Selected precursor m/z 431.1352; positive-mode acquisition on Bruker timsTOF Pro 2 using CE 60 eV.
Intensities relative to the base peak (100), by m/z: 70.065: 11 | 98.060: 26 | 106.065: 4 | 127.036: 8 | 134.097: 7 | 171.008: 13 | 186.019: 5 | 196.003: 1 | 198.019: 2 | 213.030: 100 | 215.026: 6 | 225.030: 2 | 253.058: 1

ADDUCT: [M+H]+
NEUTRAL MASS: 430.1275
CANDIDATE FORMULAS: C10H25F3N6O5S2 (-0.2 ppm), C21H20F2N4O2S (+1.0 ppm), C25H28Cl2S (-2.2 ppm), C11H24ClN8O6P (+8.0 ppm), C18H24ClFN4O3S (+8.7 ppm); 245 CHNOPSFCl formulas within 10 ppm
FORMULA: C21H20F2N4O2S
SMILES: CC(C)(NCC(=O)Nc1nc(-c2ccc(F)c(F)c2)cs1)C(=O)Nc1ccccc1
